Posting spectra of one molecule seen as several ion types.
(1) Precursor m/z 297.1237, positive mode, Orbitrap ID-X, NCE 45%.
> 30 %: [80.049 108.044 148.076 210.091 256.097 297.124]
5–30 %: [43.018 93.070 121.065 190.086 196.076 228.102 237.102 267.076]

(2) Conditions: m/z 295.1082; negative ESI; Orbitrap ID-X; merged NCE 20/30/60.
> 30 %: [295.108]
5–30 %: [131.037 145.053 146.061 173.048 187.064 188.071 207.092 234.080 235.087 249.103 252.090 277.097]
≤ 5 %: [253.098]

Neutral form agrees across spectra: 296.1164 from 297.1237 as [M+H]+; 296.1155 from 295.1082 as [M-H]-.
1. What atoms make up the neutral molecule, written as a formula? C17H16N2O3
2. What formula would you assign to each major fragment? from the [M-H]- precursor, 235.087 C15H11N2O-, 188.071 C11H10NO2-, 187.064 C11H9NO2-, 146.061 C9H8NO-, 145.053 C9H7NO-
3. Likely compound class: 1-hydroxy-4-unsubstituted benzenoids
4. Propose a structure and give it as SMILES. Cc1noc(C)c1-c1cc(O)cc(C(O)c2cccnc2)c1
5. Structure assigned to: OXFBD04
